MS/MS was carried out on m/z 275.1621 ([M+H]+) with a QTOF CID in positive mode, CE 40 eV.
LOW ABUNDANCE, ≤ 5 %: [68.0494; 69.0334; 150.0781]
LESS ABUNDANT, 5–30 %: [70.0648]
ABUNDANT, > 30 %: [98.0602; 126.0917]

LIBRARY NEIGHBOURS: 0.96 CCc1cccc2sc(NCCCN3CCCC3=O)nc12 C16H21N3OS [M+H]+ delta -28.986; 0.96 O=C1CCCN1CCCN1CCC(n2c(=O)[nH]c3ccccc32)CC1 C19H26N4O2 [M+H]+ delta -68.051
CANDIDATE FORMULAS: C13H18N6O (+2.2 ppm), C13H26N2S2 (+3.9 ppm), C8H18F4N6 (+7.0 ppm); 14 CHNOPSFCl formulas within 10 ppm
FORMULA: C13H18N6O
FRAGMENTS: 126.0917 C7H12NO+, 98.0602 C5H8NO+, 70.0648 C4H8N+
SMILES: C(CCN1CCCC1=O)Nc1cc(C)nc2ncnn12
